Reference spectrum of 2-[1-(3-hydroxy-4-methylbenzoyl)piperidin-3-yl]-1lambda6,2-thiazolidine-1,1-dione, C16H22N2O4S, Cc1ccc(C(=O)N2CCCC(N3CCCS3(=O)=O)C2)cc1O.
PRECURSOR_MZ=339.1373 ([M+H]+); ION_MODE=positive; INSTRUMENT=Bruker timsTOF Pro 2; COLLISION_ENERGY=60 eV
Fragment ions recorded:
Masse 77.040 Int. 68 <C6H5+>
Masse 79.055 Int. 39 <C6H7+>
Masse 107.050 Int. 83 <C7H7O+>
Masse 125.061 Int. 2
Masse 135.046 Int. 100 <C8H7O2+>
CCS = 175.5
